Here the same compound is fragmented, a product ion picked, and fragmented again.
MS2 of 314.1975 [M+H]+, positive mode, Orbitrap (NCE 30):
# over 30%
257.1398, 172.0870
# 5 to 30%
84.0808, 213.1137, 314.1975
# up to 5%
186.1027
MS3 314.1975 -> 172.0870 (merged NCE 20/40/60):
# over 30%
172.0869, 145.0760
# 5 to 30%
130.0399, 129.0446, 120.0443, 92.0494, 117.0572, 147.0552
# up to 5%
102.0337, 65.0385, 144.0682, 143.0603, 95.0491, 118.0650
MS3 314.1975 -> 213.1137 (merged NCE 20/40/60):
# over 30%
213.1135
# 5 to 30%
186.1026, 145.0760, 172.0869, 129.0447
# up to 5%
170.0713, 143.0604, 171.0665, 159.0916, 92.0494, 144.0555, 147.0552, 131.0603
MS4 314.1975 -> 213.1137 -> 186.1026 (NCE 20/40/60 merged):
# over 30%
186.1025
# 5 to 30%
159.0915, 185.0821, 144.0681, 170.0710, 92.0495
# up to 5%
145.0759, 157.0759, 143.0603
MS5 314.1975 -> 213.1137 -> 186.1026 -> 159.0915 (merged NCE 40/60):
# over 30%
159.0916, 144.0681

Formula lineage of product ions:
C17H24N5O+ -(C7H14N2O)-> C10H10N3+
C17H24N5O+ -(C5H11NO)-> C12H13N4+ -(CHN)-> C11H12N3+ -(CHN)-> C10H11N2+
1. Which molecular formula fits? C17H23N5O
2. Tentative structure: CN1CCN(c2nc3ccccc3nc2N2CCOCC2)CC1
